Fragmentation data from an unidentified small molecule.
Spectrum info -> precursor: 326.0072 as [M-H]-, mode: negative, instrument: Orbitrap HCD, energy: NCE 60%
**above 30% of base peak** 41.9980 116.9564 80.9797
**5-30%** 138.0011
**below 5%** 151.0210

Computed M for [M-H]-: 326.0072 + 1.0073 = 327.0145
Of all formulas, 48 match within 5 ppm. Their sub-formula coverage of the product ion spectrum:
C11H12ClF2NO4S +0.3 ppm, 100%
C10H12F2NO5PS +0.9 ppm, 100%
C13H14NO3PS2 -2.4 ppm, 100%
C14H14ClNO2S2 -3.0 ppm, 100%
Product-ion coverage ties C14H14ClNO2S2 with C13H14NO3PS2; formula assigned as C14H14ClNO2S2 (-3.0 ppm, RDBE 8).
The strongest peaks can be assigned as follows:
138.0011 C6H4NOS-, loss of C8H9ClOS
116.9564 C4H2ClS-, loss of C10H11NO2S
80.9797 C4HS-, loss of C10H12ClNO2S
41.9980 CNO-, loss of C13H13ClOS2; cyanate
Substructure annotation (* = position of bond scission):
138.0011 *CNC(=O)c1ccc(*)s1
116.9564 *c1ccc(Cl)s1
Formula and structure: C14H14ClNO2S2; O=C(NCC1(O)CCCc2sccc21)c1ccc(Cl)s1
